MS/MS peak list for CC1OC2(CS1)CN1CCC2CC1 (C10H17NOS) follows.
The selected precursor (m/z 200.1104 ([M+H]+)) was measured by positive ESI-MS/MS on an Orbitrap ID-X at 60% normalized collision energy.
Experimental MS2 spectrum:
```text
#1 44.050 <29> = C2H6N+
#2 56.050 <16> = C3H6N+
#3 79.054 <30> = C6H7+
#4 82.065 <24> = C5H8N+
#5 85.011 <14> = C4H5S+
#6 91.054 <12> = C7H7+
#7 93.070 <31> = C7H9+
#8 95.049 <10> = C6H7O+
#9 96.081 <9> = C6H10N+
#10 99.026 <10> = C5H7S+
#11 108.081 <15> = C7H10N+
#12 109.089 <21> = C7H11N+
#13 110.096 <17> = C7H12N+
#14 113.042 <20> = C6H9S+
#15 122.096 <17> = C8H12N+
#16 123.104 <7> = C8H13N+
#17 126.091 <100> = C7H12NO+
#18 127.058 <12> = C7H11S+
#19 156.084 <83> = C8H14NS+
#20 200.111 <36> = C10H18NOS+
```
